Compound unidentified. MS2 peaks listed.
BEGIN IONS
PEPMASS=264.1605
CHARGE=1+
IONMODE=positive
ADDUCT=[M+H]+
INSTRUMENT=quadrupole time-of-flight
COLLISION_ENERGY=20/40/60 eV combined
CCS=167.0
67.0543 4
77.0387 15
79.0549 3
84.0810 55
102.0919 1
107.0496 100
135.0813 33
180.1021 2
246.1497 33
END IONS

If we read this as [M+H]+, the neutral should be 264.1605 - 1.0073 = 263.1532 Da.
We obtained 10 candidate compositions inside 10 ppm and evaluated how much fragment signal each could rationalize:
C8H21N7OS +1.5 ppm, 40%
C15H21NO3 +4.1 ppm, 100%
C8H18FN7O2 +10.0 ppm, 53%
Of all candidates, C15H21NO3 explains the product ions best (+4.1 ppm, RDBE 6).
Fragment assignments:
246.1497 C15H20NO2+, loss of water (H2O)
135.0813 C9H11O+, loss of C6H11NO2
107.0496 C7H7O+, loss of C8H15NO2; hydroxybenzyl
84.0810 C5H10N+, loss of C10H12O3
77.0387 C6H5+, loss of C9H17NO3; phenyl
Substructures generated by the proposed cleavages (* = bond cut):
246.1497 *C1(CNC(=O)Cc2ccc(OCC)cc2)CCC1
135.0813 *Cc1ccc(OCC)cc1
84.0810 *NCC1(*)CCC1
77.0387 *c1ccc(*)cc1
Spectrum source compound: CCOc1ccc(CC(=O)NCC2(O)CCC2)cc1, C15H21NO3.
